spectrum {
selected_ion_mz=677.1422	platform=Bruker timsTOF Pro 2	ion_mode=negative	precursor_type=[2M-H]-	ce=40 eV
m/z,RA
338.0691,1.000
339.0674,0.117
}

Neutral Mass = 339.0752
Formula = C13H16F3NO4S
Precursor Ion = C26H31F6N2O8S2-
